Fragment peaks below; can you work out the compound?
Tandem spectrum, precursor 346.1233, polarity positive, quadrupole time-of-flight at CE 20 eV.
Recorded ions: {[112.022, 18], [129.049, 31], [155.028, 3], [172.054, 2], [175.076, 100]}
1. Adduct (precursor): [M+H]+
2. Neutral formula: C17H19N3O3S
3. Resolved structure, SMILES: COc1cccc2cc(C(C)NC(=O)NC(C)c3nccs3)oc12
